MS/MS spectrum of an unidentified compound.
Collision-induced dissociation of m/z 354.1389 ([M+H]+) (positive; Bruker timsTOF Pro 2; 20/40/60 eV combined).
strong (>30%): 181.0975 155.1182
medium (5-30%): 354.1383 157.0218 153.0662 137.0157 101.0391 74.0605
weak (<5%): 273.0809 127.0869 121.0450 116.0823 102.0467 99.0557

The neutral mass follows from [M+H]+ as 354.1389 - 1.0073 = 353.1316 Da.
Elemental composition C17H21ClFN3O2 (+2.8 ppm, RDBE 8), picked from 67 formulas within 10 ppm.
Fragments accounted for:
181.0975 C9H13N2O2+, loss of C8H9ClFN
157.0218 C8H7ClF+, loss of C9H15N3O2
155.1182 C8H15N2O+, loss of C9H7ClFNO
153.0662 C7H9N2O2+, loss of C10H13ClFN
137.0157 C8H6Cl+, loss of C9H16FN3O2
101.0391 C8H5+, loss of C9H17ClFN3O2
74.0605 C3H8NO+, loss of C14H14ClFN2O
Which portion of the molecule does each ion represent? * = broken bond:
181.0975 *C(=O)N1CC(NC(=O)C2CCC2)C1
157.0218 *C(C)c1c(F)cccc1Cl
155.1182 *N1CC(NC(=O)C2CCC2)C1
137.0157 *c1cccc(Cl)c1C(*)C
Our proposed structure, CC(NC(=O)N1CC(NC(=O)C2CCC2)C1)c1c(F)cccc1Cl, matches the formula C17H21ClFN3O2.
